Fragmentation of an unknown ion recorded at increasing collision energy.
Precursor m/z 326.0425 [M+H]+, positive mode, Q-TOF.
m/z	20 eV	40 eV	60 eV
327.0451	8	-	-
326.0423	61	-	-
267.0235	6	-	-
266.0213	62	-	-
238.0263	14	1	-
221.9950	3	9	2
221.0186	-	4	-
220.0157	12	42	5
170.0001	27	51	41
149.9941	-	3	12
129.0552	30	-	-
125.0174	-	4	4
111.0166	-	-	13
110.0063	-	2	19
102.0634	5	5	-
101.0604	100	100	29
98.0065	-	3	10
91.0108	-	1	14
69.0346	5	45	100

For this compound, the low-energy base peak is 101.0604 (C5H9O2+) and the high-energy base peak is 69.0346 (C4H5O+).
- Which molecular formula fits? C10H10F3N3O4S
- Top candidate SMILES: COC(=O)C1CCC(C(=O)Nc2nnc(C(F)(F)F)s2)O1
